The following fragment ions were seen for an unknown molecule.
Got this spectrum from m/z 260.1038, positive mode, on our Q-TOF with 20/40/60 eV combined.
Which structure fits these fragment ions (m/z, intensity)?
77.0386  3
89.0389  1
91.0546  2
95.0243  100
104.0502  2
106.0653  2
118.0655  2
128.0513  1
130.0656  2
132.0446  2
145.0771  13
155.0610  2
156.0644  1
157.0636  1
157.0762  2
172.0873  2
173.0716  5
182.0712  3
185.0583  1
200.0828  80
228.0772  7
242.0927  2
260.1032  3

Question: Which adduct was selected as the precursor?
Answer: [M+H]+
Question: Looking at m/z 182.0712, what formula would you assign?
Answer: C11H8N3+
Question: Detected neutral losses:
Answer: CH4O (methanol) to 228.0772
Question: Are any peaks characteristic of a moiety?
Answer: 91.0546 = benzyl/tropylium, 77.0386 = phenyl
Question: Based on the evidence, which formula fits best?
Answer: C13H13N3O3
Question: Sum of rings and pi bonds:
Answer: 9
Question: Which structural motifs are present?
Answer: ester; amide; methoxy; benzene ring; pyrazole
Question: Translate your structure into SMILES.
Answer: COC(=O)Cc1cccc(NC(=O)c2cc[nH]n2)c1
